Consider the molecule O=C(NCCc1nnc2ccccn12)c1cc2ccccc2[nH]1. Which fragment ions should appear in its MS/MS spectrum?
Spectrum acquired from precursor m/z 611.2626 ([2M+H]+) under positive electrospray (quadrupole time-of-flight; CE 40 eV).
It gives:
strong (>30%): 306.1363 [C17H16N5O+]
medium (5-30%): 146.0722 [C8H8N3+] 163.0992 [C8H11N4+] 189.0790 [C9H9N4O+]
weak (<5%): 288.1269 [C17H14N5+]
CCS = 222.7
